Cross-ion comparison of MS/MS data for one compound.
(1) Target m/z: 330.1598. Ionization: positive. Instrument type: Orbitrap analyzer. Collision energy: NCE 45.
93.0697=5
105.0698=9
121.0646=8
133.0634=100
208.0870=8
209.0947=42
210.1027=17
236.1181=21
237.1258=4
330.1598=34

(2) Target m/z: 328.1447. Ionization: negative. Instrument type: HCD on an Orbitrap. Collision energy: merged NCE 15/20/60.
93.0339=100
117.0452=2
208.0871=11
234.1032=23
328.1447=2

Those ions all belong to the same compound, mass 329.1525 from 330.1598 as [M+H]+; 329.1520 from 328.1447 as [M-H]-.
1. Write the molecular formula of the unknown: C21H19N3O
2. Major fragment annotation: from the [M-H]- precursor, 234.1032 C15H12N3-; 208.0871 C13H10N3-; 93.0339 C6H5O-
3. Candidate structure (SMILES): N(c1ccccc1)c1nc2ccccc2n1CCOc1ccccc1
4. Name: N-[1-(2-phenoxyethyl)-1H-benzimidazol-2-yl]-N-phenylamine
